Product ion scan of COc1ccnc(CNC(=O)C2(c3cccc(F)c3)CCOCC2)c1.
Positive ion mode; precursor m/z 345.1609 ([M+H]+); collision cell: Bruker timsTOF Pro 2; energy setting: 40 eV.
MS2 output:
strong (>30%): 109.045 [C7H6F+] 122.060 [C7H8NO+] 135.061 [C9H8F+] 149.076 [C10H10F+] 161.077 [C11H10F+]
medium (5-30%): 121.045 [C8H6F+] 123.061 [C8H8F+] 139.087 [C7H11N2O+] 146.053 [C10H7F+] 179.087 [C11H12FO+]
weak (<5%): 83.050 [C5H7O+] 103.055 [C8H7+] 123.024 129.070 [C10H9+] 133.045 [C9H6F+] 134.052 [C9H7F+] 151.055 [C9H8FO+] 151.091 [C10H12F+] 327.150 [C19H20FN2O2+] 345.162 [C19H22FN2O3+]
Collision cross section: 181.8
